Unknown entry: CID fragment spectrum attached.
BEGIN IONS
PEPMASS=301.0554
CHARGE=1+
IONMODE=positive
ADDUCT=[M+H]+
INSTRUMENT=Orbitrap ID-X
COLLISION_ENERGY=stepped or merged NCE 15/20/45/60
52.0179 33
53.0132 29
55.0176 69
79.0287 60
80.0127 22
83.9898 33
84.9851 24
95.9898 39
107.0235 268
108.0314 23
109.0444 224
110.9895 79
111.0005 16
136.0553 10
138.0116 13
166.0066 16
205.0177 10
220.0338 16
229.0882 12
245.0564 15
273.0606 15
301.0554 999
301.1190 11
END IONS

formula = C14H9FN4OS
groups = benzene ring; furan; aryl fluoride
smiles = Fc1ccc(Cc2nnc3sc(-c4ccco4)nn23)cc1
name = 3-[(4-fluorophenyl)methyl]-6-(furan-2-yl)-[1,2,4]triazolo[3,4-b][1,3,4]thiadiazole
